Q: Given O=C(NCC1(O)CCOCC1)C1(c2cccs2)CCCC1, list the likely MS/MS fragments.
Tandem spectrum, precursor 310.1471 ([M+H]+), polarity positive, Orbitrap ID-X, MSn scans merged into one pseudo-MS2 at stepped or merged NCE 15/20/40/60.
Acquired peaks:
```
151.0575(100) (C9H11S+)
292.1371(73) (C16H22NO2S+)
97.0105(56) (C5H5S+)
67.0541(25) (C5H7+)
97.0647(25) (C6H9O+)
262.1263(8) (C15H20NOS+)
310.1483(5) (C16H24NO3S+)
196.0792(5) (C10H14NOS+)
69.0697(4) (C5H9+)
53.0386(4) (C4H5+)
147.0441(4)
96.0807(3) (C6H10N+)
91.0541(2)
85.0105(2) (C4H5S+)
44.9794(2)
```
